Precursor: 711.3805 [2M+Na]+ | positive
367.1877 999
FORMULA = C17H24N6O2
INSTRUMENT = Bruker timsTOF Pro 2
COLLISION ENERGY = 60 eV
CCS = 252.5
